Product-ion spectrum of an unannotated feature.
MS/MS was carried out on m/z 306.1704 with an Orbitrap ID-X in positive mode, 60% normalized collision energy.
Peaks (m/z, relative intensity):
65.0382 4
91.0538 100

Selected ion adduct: [M+H]+. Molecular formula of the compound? C17H23NO4. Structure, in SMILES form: COC(=O)C(NC(=O)OCc1ccccc1)C1CCCCC1.
